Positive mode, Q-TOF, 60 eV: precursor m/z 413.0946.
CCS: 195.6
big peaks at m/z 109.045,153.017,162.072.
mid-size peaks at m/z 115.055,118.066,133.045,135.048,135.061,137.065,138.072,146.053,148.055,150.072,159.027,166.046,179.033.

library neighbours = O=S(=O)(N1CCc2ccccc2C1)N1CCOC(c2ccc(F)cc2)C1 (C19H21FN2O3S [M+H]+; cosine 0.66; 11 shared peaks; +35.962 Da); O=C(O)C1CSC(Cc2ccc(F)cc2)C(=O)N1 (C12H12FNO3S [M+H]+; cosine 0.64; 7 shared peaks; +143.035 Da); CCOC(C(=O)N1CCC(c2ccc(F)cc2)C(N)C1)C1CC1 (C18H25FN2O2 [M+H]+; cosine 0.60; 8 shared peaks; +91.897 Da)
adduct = [M+H]+
candidate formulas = C19H16F4N2O2S (+1.1 ppm), C14H27Cl2FO6S (-3.9 ppm), C23H21ClO3S (-6.5 ppm); 253 CHNOPSFCl formulas within 10 ppm
formula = C19H16F4N2O2S
fragments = 166.046 C9H6F2N+; 159.027 C10H7S+; 153.017 C8H6FS+; 150.072 C9H9FN+; 148.055 C9H7FN+; 133.045 C9H6F+; 115.055 C9H7+
groups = amide, lactam, thioether, benzene ring, trifluoromethyl, aryl fluoride
smiles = O=C(Nc1cccc(C(F)(F)F)c1)C1CSC(Cc2ccccc2F)C(=O)N1
